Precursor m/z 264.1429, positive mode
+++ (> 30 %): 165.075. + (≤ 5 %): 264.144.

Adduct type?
[M+Na]+
Which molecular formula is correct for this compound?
C10H19N5O2
Ion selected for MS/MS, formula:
C10H19N5NaO2+
Assigned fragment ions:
165.075 C5H10N4NaO+
Name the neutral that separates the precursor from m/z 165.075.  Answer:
C5H9NO
What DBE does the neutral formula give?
4
What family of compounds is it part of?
Triazoles
What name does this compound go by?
Amicarbazone
Give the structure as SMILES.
CC(C)c1nn(C(=O)NC(C)(C)C)c(=O)n1N
Which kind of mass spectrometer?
Orbitrap ID-X
CE:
30% (normalized)
